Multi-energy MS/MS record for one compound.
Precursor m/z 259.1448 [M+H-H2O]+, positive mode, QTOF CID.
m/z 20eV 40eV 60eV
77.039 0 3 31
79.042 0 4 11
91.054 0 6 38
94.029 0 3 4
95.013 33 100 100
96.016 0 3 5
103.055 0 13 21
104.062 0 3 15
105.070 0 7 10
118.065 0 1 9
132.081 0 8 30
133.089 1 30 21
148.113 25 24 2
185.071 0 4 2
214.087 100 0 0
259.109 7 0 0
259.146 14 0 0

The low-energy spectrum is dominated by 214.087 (C13H12NO2+), the high-energy spectrum by 95.013 (C5H3O2+).
{"fragments": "214.087 C13H12NO2+, 148.113 C10H14N+, 133.089 C9H11N+, 132.081 C9H10N+, 104.062 C8H8+, 103.055 C8H7+, 95.013 C5H3O2+, 91.054 C7H7+", "formula": "C15H20N2O3", "smiles": "CC1OCCN(Cc2ccc3c(c2)CCO3)C1C(N)=O", "name": "(2R,3S)-4-[(2,3-dihydro-1-benzofuran-5-yl)methyl]-2-methylmorpholine-3-carboxamide"}
